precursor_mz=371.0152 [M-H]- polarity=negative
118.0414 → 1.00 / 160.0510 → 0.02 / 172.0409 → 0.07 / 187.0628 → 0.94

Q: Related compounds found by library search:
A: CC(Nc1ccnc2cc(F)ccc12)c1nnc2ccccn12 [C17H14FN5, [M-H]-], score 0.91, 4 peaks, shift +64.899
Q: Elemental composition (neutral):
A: C16H13BrN4O2
Q: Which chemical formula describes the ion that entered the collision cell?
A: C16H12BrN4O2-
Q: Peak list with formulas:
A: 187.0628 C9H7N4O-; 172.0409 C10H6NO2-; 118.0414 C6H4N3-
Q: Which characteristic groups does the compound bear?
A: amide, benzene ring, pyridine, imidazole, aryl bromide
Q: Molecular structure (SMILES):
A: O=C(c1ccc2nc[nH]c2n1)N1CCOc2ccc(Br)cc2C1
Q: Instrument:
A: Bruker timsTOF Pro 2
Q: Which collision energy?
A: 40 eV
Q: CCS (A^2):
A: 177.8
